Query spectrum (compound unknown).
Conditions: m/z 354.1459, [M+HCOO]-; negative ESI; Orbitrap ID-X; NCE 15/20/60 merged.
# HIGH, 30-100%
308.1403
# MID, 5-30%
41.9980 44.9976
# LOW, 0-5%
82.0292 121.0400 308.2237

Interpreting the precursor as [M+HCOO]- gives M = 354.1459 - 44.9982, i.e. 309.1477 Da.
14 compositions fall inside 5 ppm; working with C18H19N3O2 (-0.1 ppm; RDBE 11).
Annotated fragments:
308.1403 C18H18N3O2-, loss of formic acid from the adduct (CH2O2)
41.9980 CNO-, loss of C18H20N2O3; cyanate
Output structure O=C(NCC1CC(=O)N(Cc2ccccc2)C1)c1cccnc1, formula C18H19N3O2.
